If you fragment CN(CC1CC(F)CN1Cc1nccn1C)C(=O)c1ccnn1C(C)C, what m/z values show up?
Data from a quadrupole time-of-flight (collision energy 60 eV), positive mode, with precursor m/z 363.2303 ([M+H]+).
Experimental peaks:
Low, below 5%: 196.0883 [C9H11FN3O+] 189.0773 137.0712 [C7H9N2O+]. Mid, 5-30%: 114.0716 [C6H9FN+] 95.0242 [C4H3N2O+] 94.0653 [C6H8N+]. High, above 30% of base peak: 95.0606 [C5H7N2+].
CCS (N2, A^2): 181.3
